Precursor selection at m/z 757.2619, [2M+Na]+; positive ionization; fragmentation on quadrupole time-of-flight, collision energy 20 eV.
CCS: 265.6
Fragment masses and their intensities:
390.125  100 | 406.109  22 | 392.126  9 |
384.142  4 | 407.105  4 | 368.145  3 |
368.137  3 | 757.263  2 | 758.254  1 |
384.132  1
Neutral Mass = 367.1354
Formula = C20H21N3O2S
